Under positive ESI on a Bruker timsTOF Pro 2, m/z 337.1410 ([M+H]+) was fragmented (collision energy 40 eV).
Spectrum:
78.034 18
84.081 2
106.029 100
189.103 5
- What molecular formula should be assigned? C17H16N6O2
- Substructures: amide; pyridine; piperidine; pyrimidine
- Can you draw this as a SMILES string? O=C(c1cccnc1)N1CCCCC1c1nc(-c2ncccn2)no1
